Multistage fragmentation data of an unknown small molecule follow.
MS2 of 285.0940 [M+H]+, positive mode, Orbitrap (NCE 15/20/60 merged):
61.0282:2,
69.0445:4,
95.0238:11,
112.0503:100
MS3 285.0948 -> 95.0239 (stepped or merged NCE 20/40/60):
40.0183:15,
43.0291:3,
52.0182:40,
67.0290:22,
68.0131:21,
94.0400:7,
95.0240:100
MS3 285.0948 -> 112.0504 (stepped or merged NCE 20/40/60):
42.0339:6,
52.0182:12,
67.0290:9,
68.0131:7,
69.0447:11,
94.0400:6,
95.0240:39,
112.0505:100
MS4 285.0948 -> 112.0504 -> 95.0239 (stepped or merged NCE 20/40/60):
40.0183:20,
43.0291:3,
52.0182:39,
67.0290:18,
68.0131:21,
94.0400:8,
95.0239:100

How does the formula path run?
C9H13N6O5+ -(C5H10N4O4)-> C4H3N2O+
C9H13N6O5+ -(C5H7N3O4)-> C4H6N3O+ -(H3N)-> C4H3N2O+
formula: C9H12N6O5
class: Organic oxygen compounds > Organooxygen compounds > Carbohydrates and carbohydrate conjugates
name: 4'-Azidocytidine
smiles: [N-]=[N+]=NC1(CO)OC(n2ccc(N)nc2=O)C(O)C1O
